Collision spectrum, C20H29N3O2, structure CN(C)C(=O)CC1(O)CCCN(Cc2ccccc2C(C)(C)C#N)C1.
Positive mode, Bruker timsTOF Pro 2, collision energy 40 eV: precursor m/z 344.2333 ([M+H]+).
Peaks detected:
[91.055, 34] C7H7+
[96.082, 53] C6H10N+
[117.065, 36]
[123.069, 63] C7H9NO+
[131.086, 146] C10H11+
[143.074, 132] C10H9N+
[152.108, 108] C9H14NO+
[158.097, 999] C11H12N+
[187.124, 40] C12H15N2+
[253.170, 1000] C17H21N2+
[281.166, 59] C18H21N2O+
[326.223, 106] C20H28N3O+
